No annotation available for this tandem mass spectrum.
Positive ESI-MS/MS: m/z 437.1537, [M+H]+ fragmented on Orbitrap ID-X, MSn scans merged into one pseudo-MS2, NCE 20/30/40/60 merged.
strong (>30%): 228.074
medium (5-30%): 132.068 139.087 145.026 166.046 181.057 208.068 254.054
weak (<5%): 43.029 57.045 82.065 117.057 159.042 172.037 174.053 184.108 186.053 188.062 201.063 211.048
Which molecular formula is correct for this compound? C19H19F3N6O3
Report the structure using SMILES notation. O=C(NCC1CCCC12NC(=O)NC2=O)Nc1ccn(-c2cccc(C(F)(F)F)c2)n1
